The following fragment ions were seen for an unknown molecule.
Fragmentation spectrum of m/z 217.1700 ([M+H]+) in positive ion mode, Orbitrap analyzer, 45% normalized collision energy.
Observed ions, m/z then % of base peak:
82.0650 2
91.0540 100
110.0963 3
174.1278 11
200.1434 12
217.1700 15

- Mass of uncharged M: 216.1626
- Which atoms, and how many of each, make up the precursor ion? C14H21N2+
- Neutral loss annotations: H3N (ammonia) to 200.1434
- Deduce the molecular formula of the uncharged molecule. C14H20N2
- Rings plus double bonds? 6
- What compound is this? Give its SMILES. c1cccc(CN2C3CCC2CC(N)C3)c1
